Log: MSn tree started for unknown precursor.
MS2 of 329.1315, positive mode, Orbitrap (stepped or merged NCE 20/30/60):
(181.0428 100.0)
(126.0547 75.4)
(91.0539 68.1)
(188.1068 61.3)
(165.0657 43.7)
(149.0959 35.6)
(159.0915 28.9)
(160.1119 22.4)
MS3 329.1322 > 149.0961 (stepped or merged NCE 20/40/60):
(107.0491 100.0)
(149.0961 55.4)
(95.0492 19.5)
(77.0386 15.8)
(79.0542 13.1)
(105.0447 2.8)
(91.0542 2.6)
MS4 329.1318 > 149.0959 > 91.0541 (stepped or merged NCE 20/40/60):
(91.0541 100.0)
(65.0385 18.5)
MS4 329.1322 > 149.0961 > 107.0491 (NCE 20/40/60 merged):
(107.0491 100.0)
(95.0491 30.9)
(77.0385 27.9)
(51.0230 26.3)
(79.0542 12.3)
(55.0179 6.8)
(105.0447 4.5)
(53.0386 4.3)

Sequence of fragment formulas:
C18H21N2O2S+ -(C8H8N2OS)-> C10H13O+ -(C3H6O)-> C7H7+
C18H21N2O2S+ -(C8H8N2OS)-> C10H13O+ -(C3H6)-> C7H7O+
1. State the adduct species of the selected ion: [M+H]+
2. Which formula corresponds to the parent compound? C18H20N2O2S
3. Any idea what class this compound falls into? Benzenoids > Tetralins
4. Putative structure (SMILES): COc1cccc(N(C)C(=S)Oc2ccc3c(c2)CCCC3)n1
5. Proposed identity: Liranaftate
